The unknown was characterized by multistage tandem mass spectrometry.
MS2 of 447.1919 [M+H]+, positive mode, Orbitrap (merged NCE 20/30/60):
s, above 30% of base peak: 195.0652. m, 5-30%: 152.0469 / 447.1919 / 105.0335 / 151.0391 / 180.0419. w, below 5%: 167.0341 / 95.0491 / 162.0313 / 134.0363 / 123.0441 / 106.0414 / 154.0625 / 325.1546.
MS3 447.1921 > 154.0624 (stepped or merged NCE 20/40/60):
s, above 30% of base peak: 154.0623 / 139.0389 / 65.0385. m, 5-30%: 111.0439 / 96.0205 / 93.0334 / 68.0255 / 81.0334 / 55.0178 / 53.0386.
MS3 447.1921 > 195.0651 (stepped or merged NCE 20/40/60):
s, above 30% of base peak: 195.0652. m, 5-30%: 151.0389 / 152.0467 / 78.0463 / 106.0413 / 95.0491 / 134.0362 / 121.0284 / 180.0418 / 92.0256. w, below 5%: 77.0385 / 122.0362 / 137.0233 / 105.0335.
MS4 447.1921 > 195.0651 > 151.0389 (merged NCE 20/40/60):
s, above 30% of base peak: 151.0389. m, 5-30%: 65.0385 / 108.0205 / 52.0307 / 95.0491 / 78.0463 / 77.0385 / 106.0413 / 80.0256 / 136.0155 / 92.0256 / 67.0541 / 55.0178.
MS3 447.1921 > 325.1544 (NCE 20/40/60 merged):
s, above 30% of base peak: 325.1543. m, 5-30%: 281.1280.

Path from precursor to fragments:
C26H27N2O5+ -(C18H17N2O2)-> C8H10O3+
C26H27N2O5+ -(C16H16N2O)-> C10H11O4+ -(C2H4O)-> C8H7O3+
C26H27N2O5+ -(C7H6O2)-> C19H21N2O3+
formula	C26H26N2O5
smiles	COc1ccc(C(=O)Nc2ccc3c(c2)CN(C(=O)c2ccccc2)CC3)c(OC)c1OC
